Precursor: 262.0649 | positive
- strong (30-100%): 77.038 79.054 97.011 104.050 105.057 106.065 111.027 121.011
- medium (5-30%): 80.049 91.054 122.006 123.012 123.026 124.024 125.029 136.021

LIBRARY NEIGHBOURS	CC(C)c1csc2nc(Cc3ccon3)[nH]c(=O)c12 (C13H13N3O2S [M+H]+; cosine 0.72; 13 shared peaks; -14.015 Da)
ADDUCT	[M+H]+
FORMULA	C12H11N3O2S
NAME	5-ethyl-6-methyl-2-(1,2-oxazol-3-yl)-3H,4H-thieno[2,3-d]pyrimidin-4-one
SMILES	c12nc(-c3ccon3)[nH]c(=O)c1c(CC)c(C)s2
INSTRUMENT	Bruker timsTOF Pro 2
COLLISION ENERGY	60 eV
CCS	153.6
